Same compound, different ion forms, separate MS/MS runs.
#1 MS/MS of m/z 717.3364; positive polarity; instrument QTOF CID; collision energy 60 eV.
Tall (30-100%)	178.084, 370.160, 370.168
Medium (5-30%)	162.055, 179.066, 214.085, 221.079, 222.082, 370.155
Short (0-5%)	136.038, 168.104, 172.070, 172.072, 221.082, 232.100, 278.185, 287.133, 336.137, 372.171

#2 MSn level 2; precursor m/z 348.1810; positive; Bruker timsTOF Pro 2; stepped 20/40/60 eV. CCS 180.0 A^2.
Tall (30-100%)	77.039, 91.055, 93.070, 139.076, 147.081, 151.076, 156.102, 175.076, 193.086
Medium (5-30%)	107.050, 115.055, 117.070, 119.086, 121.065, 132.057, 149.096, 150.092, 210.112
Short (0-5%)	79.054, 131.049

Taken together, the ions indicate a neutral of 347.1736 from 717.3364 as [2M+Na]+, 347.1737 from 348.1810 as [M+H]+.
Question: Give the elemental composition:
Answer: C19H25NO5
Question: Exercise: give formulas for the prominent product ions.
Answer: from the [M+H]+ precursor, 175.076 C11H11O2+, 156.102 C8H14NO2+, 139.076 C8H11O2+, 93.070 C7H9+, 91.055 C7H7+
Question: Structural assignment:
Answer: COc1cccc(C(C)(CC(=O)O)NC(=O)C2CC23CCOCC3)c1
